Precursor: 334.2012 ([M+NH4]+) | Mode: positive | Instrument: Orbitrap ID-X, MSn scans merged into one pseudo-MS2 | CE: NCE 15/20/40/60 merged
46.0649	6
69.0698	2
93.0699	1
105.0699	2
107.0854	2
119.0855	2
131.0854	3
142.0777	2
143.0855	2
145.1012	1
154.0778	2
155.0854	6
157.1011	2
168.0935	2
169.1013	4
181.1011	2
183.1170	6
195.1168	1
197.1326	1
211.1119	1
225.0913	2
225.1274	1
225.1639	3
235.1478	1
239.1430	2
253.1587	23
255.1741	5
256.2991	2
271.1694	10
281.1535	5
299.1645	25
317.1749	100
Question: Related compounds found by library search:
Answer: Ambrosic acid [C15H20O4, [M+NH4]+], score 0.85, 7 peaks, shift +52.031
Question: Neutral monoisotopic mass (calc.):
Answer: 316.1675
Question: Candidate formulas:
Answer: C19H24O4 (-0.3 ppm), C17H26F2OS (+0.4 ppm), C9H22F2N6O4 (+1.0 ppm), C12H24N6O2S (-2.4 ppm), C20H20N4 (-4.5 ppm); 16 CHNOPSFCl formulas within 5 ppm
Question: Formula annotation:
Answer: C19H24O4
Question: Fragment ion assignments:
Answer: 317.1749 C19H25O4+; 299.1645 C19H23O3+; 253.1587 C18H21O+
Question: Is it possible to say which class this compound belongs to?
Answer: Carboxylic acids and derivatives / Dicarboxylic acids and derivatives
Question: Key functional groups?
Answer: lactone, alcohol
Question: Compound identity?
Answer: 11a-Hydroxy-4,4,9-trimethyl-9-vinyl-1,2,3,4,9,10,11,11a-octahydrodibenzo[c,e]oxepine-5,7-dione
Question: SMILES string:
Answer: C=CC1(C)C=C2C(=O)OC(=O)C3=C(CCCC3(C)C)C2(O)CC1
